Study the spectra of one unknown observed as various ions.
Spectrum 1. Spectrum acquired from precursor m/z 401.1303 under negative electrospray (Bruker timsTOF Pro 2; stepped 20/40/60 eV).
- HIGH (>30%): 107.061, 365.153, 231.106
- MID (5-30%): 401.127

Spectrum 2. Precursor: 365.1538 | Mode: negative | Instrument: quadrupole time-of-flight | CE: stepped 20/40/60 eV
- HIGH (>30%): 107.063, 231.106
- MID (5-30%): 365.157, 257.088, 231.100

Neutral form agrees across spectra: 366.1609 from 401.1303 as [M+Cl]-, 366.1611 from 365.1538 as [M-H]-.
Q: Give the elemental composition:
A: C19H19FN6O
Q: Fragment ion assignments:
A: from the [M-H]- precursor, 231.106 C12H12FN4-
Q: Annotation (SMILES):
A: Cc1ccncc1NC(=O)NC1CCc2nnc(-c3ccc(F)cc3)n2C1
Q: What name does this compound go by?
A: 3-[3-(4-fluorophenyl)-5H,6H,7H,8H-[1,2,4]triazolo[4,3-a]pyridin-6-yl]-1-(4-methylpyridin-3-yl)urea
